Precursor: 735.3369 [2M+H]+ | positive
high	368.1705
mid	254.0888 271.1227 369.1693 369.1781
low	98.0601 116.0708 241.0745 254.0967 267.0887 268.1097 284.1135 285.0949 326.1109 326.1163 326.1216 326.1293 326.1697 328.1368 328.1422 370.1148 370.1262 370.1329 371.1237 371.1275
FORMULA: C19H21N5O3
SMILES: CC(=O)NC1CN(C(=O)c2cc(-c3ccco3)nc3c2cnn3C(C)C)C1
INSTRUMENT: Bruker timsTOF Pro 2
COLLISION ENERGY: 20/40/60 eV combined
